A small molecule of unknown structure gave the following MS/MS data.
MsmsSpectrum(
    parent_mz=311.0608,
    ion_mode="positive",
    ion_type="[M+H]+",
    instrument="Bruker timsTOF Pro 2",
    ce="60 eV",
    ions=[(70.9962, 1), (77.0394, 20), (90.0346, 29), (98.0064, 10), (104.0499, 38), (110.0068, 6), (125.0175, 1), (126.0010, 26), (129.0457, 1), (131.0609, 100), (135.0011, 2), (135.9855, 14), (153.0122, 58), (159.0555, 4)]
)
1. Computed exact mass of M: 310.0524
2. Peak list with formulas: 159.0555 C9H7N2O+, 153.0122 C6H5N2OS+, 135.9855 C6H2NOS+, 131.0609 C8H7N2+, 77.0394 C6H5+
3. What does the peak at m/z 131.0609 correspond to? C8H7N2+
4. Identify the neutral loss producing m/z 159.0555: C6H4N2OS
5. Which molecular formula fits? C15H10N4O2S
6. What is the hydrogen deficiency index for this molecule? 13
7. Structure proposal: c1ccc2nc(Cn3cnc4ccsc4c3=O)c(=O)[nH]c2c1
